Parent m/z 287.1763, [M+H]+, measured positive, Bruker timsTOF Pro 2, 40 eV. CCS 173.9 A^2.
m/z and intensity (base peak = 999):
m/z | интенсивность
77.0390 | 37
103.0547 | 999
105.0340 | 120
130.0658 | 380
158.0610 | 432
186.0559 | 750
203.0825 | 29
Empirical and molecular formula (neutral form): C17H22N2O2. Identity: N-(3-methylpentan-3-yl)-2-(2-phenyl-1,3-oxazol-4-yl)acetamide. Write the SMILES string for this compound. CCC(C)(CC)NC(=O)Cc1coc(-c2ccccc2)n1.
